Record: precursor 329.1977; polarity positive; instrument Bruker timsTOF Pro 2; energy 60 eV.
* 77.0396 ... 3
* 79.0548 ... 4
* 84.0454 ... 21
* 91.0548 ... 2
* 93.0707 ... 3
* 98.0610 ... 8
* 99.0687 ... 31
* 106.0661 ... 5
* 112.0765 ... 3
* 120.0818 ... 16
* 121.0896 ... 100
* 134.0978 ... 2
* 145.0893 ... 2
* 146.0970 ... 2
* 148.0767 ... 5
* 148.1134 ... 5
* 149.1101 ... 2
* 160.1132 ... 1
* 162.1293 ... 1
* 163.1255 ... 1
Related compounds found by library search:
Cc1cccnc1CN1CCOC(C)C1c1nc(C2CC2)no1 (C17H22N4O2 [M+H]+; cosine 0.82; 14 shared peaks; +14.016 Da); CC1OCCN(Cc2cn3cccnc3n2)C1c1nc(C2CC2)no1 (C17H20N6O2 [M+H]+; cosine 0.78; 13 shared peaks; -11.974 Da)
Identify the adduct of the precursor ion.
[M+H]+
Molecule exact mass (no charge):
328.1899
Determine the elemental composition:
C18H24N4O2
Formula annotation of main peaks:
148.1134 C10H14N+, 148.0767 C9H10NO+, 121.0896 C8H11N+, 120.0818 C8H10N+, 106.0661 C7H8N+, 98.0610 C5H8NO+, 84.0454 C4H6NO+, 77.0396 C6H5+
Deduced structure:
Cc1cc(C)nc(CN2CCOC(C)C2c2nc(C3CC3)no2)c1
